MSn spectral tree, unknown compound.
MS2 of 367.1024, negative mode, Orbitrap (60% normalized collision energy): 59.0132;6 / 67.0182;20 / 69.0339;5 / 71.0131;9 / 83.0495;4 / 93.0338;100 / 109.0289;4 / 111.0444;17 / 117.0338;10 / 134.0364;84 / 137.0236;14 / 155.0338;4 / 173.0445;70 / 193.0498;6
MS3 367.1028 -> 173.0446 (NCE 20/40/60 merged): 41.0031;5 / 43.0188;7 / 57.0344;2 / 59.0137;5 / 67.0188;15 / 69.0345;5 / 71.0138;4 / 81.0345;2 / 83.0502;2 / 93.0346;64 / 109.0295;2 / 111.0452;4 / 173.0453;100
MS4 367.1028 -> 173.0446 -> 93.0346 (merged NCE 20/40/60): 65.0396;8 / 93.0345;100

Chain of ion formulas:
C17H19O9- -(C10H10O4)-> C7H9O5- -(CH4O4)-> C6H5O-
1. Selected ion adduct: [M-H]-
2. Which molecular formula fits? C17H20O9
3. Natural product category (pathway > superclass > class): Shikimates and Phenylpropanoids / Phenylpropanoids (C6-C3) / Cinnamic acids and derivatives
4. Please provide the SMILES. C(=O)(O)C1(O)CC(O)C(OC(=O)C=Cc2ccc(O)c(OC)c2)C(O)C1
5. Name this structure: 4-Feruloylquinic acid
6. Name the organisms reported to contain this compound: Coffea canephora, Coffea arabica
